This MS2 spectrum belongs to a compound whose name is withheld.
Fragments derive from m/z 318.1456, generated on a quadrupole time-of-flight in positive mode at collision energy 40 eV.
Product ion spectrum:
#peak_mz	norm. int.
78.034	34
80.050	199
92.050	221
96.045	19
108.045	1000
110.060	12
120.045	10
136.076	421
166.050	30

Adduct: [M+H]+
Formula: C16H19N3O4
Smiles: C(C)Oc1ncccc1CNC(=O)c1ncoc1C1CCCO1
Name: N-[(2-ethoxypyridin-3-yl)methyl]-5-(oxolan-2-yl)-1,3-oxazole-4-carboxamide
